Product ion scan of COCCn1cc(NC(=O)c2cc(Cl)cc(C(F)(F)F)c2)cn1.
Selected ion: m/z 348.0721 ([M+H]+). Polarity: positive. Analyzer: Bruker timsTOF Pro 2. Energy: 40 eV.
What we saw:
m/z 206.983 / 100%; 178.988 / 13%; 316.043 / 4%; 290.032 / 3%; 290.026 / 2%; 247.021 / 2%.
